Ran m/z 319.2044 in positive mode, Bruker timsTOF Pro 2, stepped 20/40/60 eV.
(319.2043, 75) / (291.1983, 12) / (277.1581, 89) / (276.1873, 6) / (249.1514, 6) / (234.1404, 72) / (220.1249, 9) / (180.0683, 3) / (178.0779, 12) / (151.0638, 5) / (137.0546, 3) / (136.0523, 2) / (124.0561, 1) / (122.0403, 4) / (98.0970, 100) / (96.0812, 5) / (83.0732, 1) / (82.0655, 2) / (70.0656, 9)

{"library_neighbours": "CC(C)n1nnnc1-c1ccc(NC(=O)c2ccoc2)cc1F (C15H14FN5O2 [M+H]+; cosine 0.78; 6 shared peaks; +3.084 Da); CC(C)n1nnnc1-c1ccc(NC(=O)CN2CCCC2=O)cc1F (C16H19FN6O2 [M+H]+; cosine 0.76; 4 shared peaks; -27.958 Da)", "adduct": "[M+H]+", "candidate_formulas": "C16H23FN6 (+0.9 ppm), C23H26O (-3.9 ppm), C15H27FN2O4 (+5.1 ppm), C10H25F3N6O2 (-6.2 ppm), C11H26N8OS (+6.6 ppm); 17 CHNOPSFCl formulas within 10 ppm", "formula": "C16H23FN6", "groups": "tertiary amine; aniline nitrogen; benzene ring; piperidine; aryl fluoride", "smiles": "CC(C)n1nnnc1-c1ccc(NC2CCN(C)CC2)cc1F"}
